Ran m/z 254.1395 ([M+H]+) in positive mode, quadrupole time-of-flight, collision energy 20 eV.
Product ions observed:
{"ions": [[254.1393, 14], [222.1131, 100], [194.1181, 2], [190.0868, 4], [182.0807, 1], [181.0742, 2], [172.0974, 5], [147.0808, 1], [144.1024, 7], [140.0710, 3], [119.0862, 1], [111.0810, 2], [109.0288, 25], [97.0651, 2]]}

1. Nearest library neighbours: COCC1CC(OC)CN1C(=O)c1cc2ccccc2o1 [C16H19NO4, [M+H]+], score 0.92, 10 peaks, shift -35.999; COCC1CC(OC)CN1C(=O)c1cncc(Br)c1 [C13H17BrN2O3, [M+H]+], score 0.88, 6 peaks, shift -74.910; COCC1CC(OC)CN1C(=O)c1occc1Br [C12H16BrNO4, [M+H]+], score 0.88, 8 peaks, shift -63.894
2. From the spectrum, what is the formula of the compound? C13H19NO4
3. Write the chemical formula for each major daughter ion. 222.1131 C12H16NO3+; 144.1024 C7H14NO2+; 109.0288 C6H5O2+
4. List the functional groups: amide, methoxy, pyrrolidine, furan
5. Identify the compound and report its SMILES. COCC1CC(OC)CN1C(=O)c1occc1C
